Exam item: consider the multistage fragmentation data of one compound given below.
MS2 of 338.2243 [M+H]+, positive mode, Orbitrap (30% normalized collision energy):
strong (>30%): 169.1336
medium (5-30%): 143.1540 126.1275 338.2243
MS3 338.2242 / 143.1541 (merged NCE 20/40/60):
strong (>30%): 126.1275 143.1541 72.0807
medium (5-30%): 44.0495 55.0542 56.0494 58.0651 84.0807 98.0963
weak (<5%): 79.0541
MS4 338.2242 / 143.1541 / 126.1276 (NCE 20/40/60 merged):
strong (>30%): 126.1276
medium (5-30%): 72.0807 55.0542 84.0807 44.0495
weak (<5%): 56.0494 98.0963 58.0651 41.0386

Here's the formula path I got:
C18H29FN3O2+, minus C10H10FNO2 gives C8H19N2+, minus H3N gives C8H16N+
What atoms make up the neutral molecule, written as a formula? C18H28FN3O2
Proposed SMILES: CCN1CCCCC1CNC(=O)NCC(CO)c1ccc(F)cc1
